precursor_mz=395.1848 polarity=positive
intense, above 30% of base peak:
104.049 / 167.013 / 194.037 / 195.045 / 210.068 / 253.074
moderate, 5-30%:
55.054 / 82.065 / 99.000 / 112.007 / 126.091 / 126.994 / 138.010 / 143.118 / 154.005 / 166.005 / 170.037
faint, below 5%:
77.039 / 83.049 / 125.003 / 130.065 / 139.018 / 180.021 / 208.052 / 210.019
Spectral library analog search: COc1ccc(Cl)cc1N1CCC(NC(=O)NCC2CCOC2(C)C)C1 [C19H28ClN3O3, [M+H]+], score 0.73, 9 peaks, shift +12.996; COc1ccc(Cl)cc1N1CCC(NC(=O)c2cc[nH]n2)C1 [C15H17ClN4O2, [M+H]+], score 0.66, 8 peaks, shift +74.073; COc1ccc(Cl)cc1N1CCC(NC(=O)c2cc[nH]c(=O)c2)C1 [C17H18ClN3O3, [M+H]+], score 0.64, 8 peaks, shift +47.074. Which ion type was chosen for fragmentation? [M+H]+. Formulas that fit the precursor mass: C11H29Cl2FN8O2 (+0.2 ppm), C19H27ClN4O3 (+0.9 ppm), C18H27N4O4P (+1.3 ppm), C14H30ClF3N4OS (-1.4 ppm), C15H25F3N6OS (+3.2 ppm); 53 CHNOPSFCl formulas within 5 ppm. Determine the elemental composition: C19H27ClN4O3. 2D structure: COc1ccc(Cl)cc1N1CCC(NC(=O)N2CCC(CC(N)=O)CC2)C1. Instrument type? Orbitrap ID-X, MSn scans merged into one pseudo-MS2. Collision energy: NCE 20/30/40/60 merged.
